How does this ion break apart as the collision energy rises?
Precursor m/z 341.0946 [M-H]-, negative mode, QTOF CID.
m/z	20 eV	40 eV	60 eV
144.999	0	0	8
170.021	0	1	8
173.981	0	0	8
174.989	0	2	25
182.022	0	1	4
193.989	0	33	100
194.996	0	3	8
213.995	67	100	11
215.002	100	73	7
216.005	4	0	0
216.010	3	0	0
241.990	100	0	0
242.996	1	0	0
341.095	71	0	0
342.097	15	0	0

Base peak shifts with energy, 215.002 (C9H4F3NS-) first, then 193.989 (C9H2F2NS-) at the top of the ramp.
Exercise: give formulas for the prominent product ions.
241.990 C10H3F3NOS-; 215.002 C9H4F3NS-; 213.995 C9H3F3NS-; 193.989 C9H2F2NS-; 174.989 C9H2FNS-
Molecular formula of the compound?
C16H17F3N2OS
Structure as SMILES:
CC1CCN(C(=O)CSc2ccc(C#N)c(C(F)(F)F)c2)CC1
Identified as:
4-{[2-(4-methylpiperidin-1-yl)-2-oxoethyl]sulfanyl}-2-(trifluoromethyl)benzonitrile
